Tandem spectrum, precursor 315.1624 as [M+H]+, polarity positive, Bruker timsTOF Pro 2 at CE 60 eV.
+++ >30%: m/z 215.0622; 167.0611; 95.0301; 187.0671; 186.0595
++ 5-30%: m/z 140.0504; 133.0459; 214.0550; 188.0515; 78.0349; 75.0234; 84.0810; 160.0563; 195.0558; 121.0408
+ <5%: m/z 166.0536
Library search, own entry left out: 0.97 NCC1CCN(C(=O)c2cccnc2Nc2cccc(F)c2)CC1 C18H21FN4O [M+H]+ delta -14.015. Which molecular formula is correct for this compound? C17H19FN4O. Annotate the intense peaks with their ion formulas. 215.0622 C12H8FN2O+; 214.0550 C12H7FN2O+; 195.0558 C12H7N2O+; 187.0671 C11H8FN2+; 186.0595 C11H7FN2+; 95.0301 C6H4F+; 84.0810 C5H10N+; 75.0234 C6H3+. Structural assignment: NC1CCCN(C(=O)c2cccnc2Nc2cccc(F)c2)C1.
